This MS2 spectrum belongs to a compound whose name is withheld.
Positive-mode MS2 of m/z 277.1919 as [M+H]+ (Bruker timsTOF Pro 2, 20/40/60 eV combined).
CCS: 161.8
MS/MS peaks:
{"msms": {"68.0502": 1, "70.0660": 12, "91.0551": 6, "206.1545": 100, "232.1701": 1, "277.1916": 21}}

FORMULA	C16H24N2O2
SMILES	C(=O)(C(C)N)N1CCC(OCCCc2ccccc2)C1
NAME	(2R)-2-amino-1-[3-(3-phenylpropoxy)pyrrolidin-1-yl]propan-1-one
